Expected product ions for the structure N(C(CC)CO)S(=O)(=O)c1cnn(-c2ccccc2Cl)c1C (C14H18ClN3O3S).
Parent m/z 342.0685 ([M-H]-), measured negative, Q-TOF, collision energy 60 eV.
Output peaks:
<pre>
	150.012|1.00
	191.038|0.32 C10H8ClN2-
	77.965|0.29 NO2S-
	126.012|0.14
	114.035|0.09
	63.964|0.03 O2S-
	151.006|0.03
	155.061|0.03 C10H7N2-
	181.017|0.02
	117.045|0.02
	175.005|0.02 C9H4ClN2-
</pre>
CCS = 178.9
